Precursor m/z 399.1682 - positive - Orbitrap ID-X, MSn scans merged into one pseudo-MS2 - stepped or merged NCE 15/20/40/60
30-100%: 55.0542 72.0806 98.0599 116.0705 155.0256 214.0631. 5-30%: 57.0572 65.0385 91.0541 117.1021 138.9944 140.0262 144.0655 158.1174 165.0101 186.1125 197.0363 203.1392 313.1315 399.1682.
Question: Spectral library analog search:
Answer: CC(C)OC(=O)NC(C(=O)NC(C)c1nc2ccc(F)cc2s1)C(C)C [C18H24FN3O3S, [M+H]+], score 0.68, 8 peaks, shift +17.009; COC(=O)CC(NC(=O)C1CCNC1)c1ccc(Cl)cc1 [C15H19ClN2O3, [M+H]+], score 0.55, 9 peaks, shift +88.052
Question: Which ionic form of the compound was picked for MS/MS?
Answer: [M+H]+
Question: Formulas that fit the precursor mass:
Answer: C19H27ClN2O5 (+0.2 ppm), C16H30O9S (-0.3 ppm), C15H20F2N8O3 (-4.3 ppm); 63 CHNOPSFCl formulas within 5 ppm
Question: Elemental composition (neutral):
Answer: C19H27ClN2O5
Question: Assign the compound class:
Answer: Peptidomimetics / Hybrid peptides
Question: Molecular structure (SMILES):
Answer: COC(=O)CC(NC(=O)C(NC(=O)OC(C)C)C(C)C)c1ccc(Cl)cc1
Question: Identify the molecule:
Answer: (S,S)-Valifenalate
